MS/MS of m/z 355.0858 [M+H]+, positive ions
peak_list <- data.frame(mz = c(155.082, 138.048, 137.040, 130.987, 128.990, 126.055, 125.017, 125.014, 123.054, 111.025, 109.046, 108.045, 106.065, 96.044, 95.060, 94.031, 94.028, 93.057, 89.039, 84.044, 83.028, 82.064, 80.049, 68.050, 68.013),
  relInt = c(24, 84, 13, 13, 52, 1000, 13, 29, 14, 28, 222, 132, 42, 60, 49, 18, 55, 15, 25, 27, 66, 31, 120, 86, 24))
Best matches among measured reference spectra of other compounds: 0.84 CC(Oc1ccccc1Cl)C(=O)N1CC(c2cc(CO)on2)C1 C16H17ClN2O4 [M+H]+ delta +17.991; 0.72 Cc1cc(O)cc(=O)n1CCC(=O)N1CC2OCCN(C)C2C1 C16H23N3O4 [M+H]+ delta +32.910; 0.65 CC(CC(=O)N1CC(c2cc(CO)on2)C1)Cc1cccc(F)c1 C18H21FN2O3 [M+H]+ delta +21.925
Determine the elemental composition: C16H16ClFN2O4
Main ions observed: 128.990 C6H3ClF+; 126.055 C6H8NO2+; 109.046 C7H6F+; 96.044 C5H6NO+; 94.028 C5H4NO+; 83.028 C5H4F+; 80.049 C5H6N+; 68.050 C4H6N+
Lost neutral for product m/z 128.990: C10H14N2O4
What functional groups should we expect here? amide; alcohol; benzene ring; aryl fluoride; aryl chloride
In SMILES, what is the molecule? c1cc(F)cc(Cl)c1OC(C)C(=O)N1CC(c2cc(CO)on2)C1
MS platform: Bruker timsTOF Pro 2
CE: 60 eV
CCS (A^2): 180.7
